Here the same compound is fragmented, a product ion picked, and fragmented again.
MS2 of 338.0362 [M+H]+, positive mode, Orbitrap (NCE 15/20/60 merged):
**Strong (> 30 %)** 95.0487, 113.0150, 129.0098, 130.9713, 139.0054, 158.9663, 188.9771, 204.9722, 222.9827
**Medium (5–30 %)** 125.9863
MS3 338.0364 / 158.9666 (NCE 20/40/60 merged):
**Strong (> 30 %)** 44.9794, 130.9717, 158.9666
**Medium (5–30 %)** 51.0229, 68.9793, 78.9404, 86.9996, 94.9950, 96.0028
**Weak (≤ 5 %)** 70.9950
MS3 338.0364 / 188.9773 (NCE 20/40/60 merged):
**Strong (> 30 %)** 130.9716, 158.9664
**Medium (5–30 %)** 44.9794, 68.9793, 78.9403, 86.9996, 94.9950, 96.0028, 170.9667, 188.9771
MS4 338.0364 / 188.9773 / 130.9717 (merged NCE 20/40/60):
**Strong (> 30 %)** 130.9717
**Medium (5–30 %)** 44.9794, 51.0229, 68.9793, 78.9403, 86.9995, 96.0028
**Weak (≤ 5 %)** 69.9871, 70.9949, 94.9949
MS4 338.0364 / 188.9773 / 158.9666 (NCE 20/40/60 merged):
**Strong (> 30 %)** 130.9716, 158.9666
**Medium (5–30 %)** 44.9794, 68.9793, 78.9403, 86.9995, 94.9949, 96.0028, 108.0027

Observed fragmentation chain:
C14H13ClN3O3S+, minus C8H9N3O2 gives C6H4ClOS+
C14H13ClN3O3S+, minus C7H7N3O gives C7H6ClO2S+, minus C2H2O2 gives C5H4ClS+
C14H13ClN3O3S+, minus C7H7N3O gives C7H6ClO2S+, minus CH2O gives C6H4ClOS+
Formula: C14H12ClN3O3S
Smiles: S(=O)(=O)(c1cc(Cl)ccc1OC)n1nnc2cc(C)ccc21
